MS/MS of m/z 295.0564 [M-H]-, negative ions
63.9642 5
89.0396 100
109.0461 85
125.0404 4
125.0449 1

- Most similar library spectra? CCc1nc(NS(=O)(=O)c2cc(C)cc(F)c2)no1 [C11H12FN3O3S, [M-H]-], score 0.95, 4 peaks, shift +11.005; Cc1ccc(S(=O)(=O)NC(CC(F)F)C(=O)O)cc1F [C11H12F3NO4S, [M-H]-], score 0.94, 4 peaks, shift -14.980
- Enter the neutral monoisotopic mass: 296.0631
- Identify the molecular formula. C13H13FN2O3S
- Predicted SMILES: Cc1ccc(S(=O)(=O)Nc2nocc2C2CC2)cc1F
- Instrument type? Bruker timsTOF Pro 2
- CE: 60 eV
- Collision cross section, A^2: 166.4
